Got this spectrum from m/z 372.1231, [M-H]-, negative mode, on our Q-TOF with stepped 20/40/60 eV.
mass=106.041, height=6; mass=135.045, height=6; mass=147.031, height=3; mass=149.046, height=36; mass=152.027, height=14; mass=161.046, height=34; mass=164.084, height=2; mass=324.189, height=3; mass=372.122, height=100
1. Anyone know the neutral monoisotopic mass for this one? 373.1306
2. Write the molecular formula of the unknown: C18H20ClN5O2
3. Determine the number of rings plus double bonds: 11
4. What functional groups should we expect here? tertiary amine, benzene ring, morpholine, pyrimidine, aryl chloride
5. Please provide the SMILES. Cc1noc2ncnc(NCC(c3cccc(Cl)c3)N3CCOCC3)c12
